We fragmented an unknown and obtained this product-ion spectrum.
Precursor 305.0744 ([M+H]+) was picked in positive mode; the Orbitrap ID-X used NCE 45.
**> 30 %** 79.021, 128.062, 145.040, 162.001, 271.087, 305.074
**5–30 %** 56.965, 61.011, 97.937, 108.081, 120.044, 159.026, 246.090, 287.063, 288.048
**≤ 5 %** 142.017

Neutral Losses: H3N (ammonia) to 288.048; H2S (hydrogen sulfide) to 271.087
Formula: C18H12N2OS
Name: 2-mercapto-3-(1-naphthyl)quinazolin-4(3H)-one
Smiles: O=c1c2ccccc2nc(S)n1-c1cccc2ccccc12
